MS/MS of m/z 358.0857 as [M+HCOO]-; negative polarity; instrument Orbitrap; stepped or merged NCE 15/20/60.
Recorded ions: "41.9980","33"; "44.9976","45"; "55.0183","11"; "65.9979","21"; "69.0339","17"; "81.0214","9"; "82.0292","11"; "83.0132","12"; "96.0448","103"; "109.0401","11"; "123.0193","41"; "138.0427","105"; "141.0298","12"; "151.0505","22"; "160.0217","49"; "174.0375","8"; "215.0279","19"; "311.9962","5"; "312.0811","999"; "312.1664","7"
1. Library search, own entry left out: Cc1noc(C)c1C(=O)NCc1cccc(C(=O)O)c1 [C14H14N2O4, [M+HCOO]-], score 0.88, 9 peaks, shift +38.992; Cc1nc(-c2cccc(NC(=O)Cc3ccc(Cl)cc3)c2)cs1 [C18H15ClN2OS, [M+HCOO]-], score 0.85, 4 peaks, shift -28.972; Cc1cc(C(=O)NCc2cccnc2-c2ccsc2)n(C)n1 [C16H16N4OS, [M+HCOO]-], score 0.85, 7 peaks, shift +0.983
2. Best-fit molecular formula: C16H15N3O2S
3. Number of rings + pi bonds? 11
4. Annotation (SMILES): Cc1noc(C)c1C(=O)NCc1ccnc(-c2cccs2)c1
